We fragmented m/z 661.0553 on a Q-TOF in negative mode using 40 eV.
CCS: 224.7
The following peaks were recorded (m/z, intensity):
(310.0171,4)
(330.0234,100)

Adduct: [2M-H]-
Formula: C11H11ClFN5O2S
Fragments: 310.0171 C11H9ClN5O2S-
Smiles: O=S(=O)(c1ccc(Cl)cc1F)N1CCC(c2nn[nH]n2)C1
